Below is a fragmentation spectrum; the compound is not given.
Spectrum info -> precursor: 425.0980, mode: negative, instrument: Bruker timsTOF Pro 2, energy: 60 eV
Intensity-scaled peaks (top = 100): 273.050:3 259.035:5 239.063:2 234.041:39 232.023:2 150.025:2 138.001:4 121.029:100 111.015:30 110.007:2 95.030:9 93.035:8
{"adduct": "[M-H]-", "formula": "C22H19FN2O4S", "smiles": "Cc1cc(NC(=O)c2cccc(F)c2)sc1C(=O)N1CCOc2cc(O)ccc2C1", "name": "3-fluoro-N-[5-(8-hydroxy-2,3,4,5-tetrahydro-1,4-benzoxazepine-4-carbonyl)-4-methylthiophen-2-yl]benzamide"}
